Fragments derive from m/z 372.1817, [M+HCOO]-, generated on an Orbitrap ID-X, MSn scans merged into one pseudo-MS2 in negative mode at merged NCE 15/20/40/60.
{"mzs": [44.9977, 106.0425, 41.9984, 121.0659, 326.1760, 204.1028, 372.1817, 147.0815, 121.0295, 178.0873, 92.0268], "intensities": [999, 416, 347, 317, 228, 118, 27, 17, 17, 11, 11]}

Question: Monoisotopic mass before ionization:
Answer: 327.1834
Question: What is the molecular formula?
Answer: C20H25NO3
Question: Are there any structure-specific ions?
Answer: 41.9984 = cyanate
Question: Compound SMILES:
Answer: COc1cccc(CC(=O)NCC(C)(O)CCc2ccccc2)c1
